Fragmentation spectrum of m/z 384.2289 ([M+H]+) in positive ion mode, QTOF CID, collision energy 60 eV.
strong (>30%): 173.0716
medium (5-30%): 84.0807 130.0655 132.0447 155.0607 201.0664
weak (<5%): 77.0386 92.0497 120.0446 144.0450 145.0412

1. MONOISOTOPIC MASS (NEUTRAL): 383.2209
2. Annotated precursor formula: C22H30N3O3+
3. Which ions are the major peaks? 201.0664 C11H9N2O2+, 173.0716 C10H9N2O+, 155.0607 C10H7N2+, 120.0446 C7H6NO+, 84.0807 C5H10N+
4. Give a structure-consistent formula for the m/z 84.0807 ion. C5H10N+
5. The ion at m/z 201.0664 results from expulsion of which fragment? C11H21NO
6. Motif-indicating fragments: 84.0807 = tetrahydropyridinium (piperidine type)
7. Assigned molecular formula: C22H29N3O3
8. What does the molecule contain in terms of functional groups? amide; benzene ring; piperidine; pyrimidine
9. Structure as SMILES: O=C(CCc1nc2ccccc2c(=O)[nH]1)N1CCC(OC2CCCCC2)CC1
